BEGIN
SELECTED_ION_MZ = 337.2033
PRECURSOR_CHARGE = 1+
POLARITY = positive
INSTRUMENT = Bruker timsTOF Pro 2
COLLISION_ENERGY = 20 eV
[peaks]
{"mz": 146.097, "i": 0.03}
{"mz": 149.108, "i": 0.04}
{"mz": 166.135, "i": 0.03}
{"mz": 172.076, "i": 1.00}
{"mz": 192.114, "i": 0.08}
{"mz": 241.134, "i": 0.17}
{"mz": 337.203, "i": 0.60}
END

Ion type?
[M+H]+
Formulas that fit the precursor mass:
C18H29N2O2P (-1.9 ppm), C20H24N4O (+3.0 ppm), C10H22F2N10O (+4.2 ppm), C17H30F2O2S (+7.6 ppm); 24 CHNOPSFCl formulas within 10 ppm
Formula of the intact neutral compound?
C20H24N4O
Annotation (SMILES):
Cc1cc(C)c2cc(C(=O)N3CCCC3c3cn(C)nc3C)[nH]c2c1
